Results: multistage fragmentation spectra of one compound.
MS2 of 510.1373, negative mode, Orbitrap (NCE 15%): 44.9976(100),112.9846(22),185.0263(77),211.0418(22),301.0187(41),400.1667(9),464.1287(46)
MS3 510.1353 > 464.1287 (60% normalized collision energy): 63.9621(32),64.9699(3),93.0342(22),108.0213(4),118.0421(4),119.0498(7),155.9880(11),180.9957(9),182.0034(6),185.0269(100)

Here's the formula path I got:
C22H28N3O7S2- -(CH2O2)-> C21H26N3O5S2-
What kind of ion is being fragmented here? [M+HCOO]-
Predicted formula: C21H27N3O5S2
Resolved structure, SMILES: CCOc1ccc(S(=O)(=O)C2CS(=O)(=O)CC2N2CCN(c3ccccn3)CC2)cc1
